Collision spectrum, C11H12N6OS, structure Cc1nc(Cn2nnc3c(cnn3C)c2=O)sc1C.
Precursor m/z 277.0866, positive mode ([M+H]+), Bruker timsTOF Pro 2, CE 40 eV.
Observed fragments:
m/z	I(rel)
109.0403	100
126.0377	41
86.0192	15
136.0512	14
114.0378	11
85.0116	5
81.0455	5
70.9957	5
141.0489	4
82.0296	4
152.0530	4
140.0169	4
108.0562	3
177.0496	3
151.0456	3
176.0440	3
CCS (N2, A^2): 160.4
